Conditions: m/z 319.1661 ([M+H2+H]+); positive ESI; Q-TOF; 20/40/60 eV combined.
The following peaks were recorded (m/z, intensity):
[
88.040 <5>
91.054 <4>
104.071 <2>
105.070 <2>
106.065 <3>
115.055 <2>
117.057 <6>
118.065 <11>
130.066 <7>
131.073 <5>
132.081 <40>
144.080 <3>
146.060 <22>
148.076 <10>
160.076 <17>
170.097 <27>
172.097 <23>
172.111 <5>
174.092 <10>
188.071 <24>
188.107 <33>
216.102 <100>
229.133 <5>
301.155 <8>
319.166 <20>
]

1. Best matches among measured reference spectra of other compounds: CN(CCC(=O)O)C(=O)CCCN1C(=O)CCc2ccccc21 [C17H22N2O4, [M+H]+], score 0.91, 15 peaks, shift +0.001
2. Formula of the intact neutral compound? C17H20N2O4
3. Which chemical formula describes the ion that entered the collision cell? C17H23N2O4+
4. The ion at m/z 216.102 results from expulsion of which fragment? C4H9NO2
5. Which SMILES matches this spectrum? COC(=O)C1CCCN1C(=O)c1ccc2c(c1)CCN2C(C)=O
